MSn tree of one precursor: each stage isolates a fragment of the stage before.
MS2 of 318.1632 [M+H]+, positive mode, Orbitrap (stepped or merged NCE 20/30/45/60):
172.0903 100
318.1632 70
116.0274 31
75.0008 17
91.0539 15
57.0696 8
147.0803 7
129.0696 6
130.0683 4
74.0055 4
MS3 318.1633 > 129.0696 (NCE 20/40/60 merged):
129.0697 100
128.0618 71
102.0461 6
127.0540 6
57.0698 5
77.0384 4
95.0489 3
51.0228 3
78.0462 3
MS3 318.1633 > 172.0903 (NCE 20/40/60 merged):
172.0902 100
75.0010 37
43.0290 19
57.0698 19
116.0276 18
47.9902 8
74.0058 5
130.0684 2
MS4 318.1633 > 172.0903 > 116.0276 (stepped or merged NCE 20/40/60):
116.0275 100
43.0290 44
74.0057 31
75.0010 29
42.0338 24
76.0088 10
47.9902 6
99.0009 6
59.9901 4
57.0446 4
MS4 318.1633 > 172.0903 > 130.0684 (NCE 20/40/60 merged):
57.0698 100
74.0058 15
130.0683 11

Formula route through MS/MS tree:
C17H24N3OS+ -(C7H15N3OS)-> C10H9+
C17H24N3OS+ -(C10H10O)-> C7H14N3S+ -(C4H8)-> C3H6N3S+
C17H24N3OS+ -(C10H10O)-> C7H14N3S+ -(CH2N2)-> C6H12NS+
{"formula": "C17H23N3OS", "smiles": "CC(C)(C)Cc1nnc(NC(=O)CCCc2ccccc2)s1", "name": "N-[5-(2,2-dimethylpropyl)-1,3,4-thiadiazol-2-yl]-4-phenylbutanamide"}
